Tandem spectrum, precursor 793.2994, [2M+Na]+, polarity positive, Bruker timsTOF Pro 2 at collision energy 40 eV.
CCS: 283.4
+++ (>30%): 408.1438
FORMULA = C22H19N5O2
FRAGMENTS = 408.1438 C22H19N5NaO2+
